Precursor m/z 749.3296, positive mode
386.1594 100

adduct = [2M+Na]+
formula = C20H21N5O2
rdbe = 13
instrument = Bruker timsTOF Pro 2
collision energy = 60 eV
ccs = 266.5
